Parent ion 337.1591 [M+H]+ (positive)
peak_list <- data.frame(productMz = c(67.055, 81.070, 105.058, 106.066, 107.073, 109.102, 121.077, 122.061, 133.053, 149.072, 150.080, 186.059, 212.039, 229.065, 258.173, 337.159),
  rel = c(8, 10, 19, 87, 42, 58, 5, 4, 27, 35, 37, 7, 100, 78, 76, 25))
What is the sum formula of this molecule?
C17H24N2O3S
Write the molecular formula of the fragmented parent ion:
C17H25N2O3S+
Label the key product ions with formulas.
258.173 C16H22N2O+; 212.039 C9H10NO3S+; 150.080 C8H10N2O+; 149.072 C8H9N2O+; 133.053 C8H7NO+; 109.102 C8H13+; 107.073 C7H9N+; 106.066 C7H8N+
Structure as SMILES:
O=C(NCC1CC2CCC1C2)c1ccc(C)c(NS(C)(=O)=O)c1
Name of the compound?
N-({bicyclo[2.2.1]heptan-2-yl}methyl)-3-methanesulfonamido-4-methylbenzamide
Instrument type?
Bruker timsTOF Pro 2
Which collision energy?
40 eV
